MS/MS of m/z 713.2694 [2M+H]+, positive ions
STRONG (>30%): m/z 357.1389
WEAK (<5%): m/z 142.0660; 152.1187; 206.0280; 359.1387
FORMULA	C18H20N4O2S
SMILES	O=S(=O)(Cc1cccc2cccnc12)NCC1CCn2ccnc2C1
NAME	N-({5H,6H,7H,8H-imidazo[1,2-a]pyridin-7-yl}methyl)-1-(quinolin-8-yl)methanesulfonamide
INSTRUMENT	Bruker timsTOF Pro 2
COLLISION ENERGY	40 eV
CCS	249.7
